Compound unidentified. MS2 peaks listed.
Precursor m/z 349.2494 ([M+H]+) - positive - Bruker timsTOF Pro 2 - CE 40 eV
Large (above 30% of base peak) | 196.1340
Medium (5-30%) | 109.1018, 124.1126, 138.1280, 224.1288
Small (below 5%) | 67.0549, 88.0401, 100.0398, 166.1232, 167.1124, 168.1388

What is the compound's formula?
C20H32N2O3
functional_groups:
amide, pyrrolidine
Structure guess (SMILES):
O=C(COCC(=O)N1CCC2CCCCC21)N1CCC2CCCCC21
